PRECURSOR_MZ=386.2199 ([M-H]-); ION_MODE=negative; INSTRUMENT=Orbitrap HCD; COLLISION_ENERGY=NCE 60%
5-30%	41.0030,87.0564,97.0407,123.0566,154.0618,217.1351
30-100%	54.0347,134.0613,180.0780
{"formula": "C20H29N5O3", "smiles": "Cn1c(=O)cc(NCCCN2CCN(c3ccccc3OC)CC2)n(C)c1=O", "name": "urapidil"}
